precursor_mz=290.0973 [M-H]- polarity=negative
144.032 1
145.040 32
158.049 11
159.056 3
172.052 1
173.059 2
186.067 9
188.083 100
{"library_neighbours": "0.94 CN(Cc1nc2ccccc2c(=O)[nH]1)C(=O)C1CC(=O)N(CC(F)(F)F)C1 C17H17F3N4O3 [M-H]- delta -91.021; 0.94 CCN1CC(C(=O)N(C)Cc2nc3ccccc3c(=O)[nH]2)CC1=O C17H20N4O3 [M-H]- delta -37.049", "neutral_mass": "291.1041", "formula": "C14H17N3O2S", "groups": "amide, thioether, benzene ring, pyrimidine", "smiles": "CSC(C)C(=O)N(C)Cc1nc2ccccc2c(=O)[nH]1", "instrument": "Bruker timsTOF Pro 2", "collision_energy": "40 eV", "ccs": "168.7"}
